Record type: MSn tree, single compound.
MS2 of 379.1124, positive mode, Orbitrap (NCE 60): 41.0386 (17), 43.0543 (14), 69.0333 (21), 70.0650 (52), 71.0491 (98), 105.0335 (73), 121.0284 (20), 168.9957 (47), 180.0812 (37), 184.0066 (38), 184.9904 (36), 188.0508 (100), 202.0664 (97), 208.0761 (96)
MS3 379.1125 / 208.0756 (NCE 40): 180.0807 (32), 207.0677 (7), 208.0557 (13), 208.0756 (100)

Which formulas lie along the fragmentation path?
C18H20FN2O4S+, minus C4H10FNO3S gives C14H10NO+
adduct: [M+H]+
formula: C18H19FN2O4S
smiles: Cc1cc(NC(=O)c2cccc(S(=O)(=O)NC3CCOC3)c2)ccc1F
